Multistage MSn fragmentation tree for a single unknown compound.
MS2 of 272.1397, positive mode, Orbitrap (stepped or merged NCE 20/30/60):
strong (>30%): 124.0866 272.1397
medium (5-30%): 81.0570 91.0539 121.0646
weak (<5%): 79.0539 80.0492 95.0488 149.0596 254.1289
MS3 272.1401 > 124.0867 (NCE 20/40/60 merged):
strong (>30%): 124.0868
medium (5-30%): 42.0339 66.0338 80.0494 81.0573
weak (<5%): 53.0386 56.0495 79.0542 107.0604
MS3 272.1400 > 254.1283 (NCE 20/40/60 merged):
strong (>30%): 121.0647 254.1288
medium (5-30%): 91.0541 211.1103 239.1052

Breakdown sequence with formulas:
C15H18N3O2+ -(C9H8O2)-> C6H10N3+
C15H18N3O2+ -(H2O)-> C15H16N3O+
ADDUCT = [M+H]+
FORMULA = C15H17N3O2
SMILES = COc1cccc(CC(=O)Nc2cc(C)c(C)nn2)c1
NAME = N-(5,6-dimethylpyridazin-3-yl)-2-(3-methoxyphenyl)acetamide
